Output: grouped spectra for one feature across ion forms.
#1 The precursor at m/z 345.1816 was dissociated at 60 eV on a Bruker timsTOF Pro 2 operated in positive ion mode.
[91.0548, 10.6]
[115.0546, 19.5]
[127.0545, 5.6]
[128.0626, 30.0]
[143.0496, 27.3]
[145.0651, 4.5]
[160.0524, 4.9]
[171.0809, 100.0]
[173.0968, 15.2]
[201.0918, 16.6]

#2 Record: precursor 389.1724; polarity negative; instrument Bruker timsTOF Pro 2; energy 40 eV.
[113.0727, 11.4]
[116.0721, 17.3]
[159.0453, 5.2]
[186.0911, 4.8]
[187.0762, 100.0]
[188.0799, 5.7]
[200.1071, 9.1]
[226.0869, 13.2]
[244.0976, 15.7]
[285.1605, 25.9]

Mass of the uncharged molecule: 344.1743 from 345.1816 as [M+H]+, 344.1742 from 389.1724 as [M+HCOO]-.
Question: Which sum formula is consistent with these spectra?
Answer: C19H24N2O4
Question: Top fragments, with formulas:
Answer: from the [M+H]+ precursor, 201.0918 C13H13O2+, 171.0809 C12H11O+, 143.0496 C10H7O+, 128.0626 C10H8+, 115.0546 C9H7+
Question: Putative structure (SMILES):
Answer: c1c(OCC(=O)NCC(=O)NCCC)ccc2oc3c(c12)CCCC3
